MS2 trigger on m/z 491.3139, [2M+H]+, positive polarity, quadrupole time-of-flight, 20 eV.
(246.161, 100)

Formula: C14H19N3O
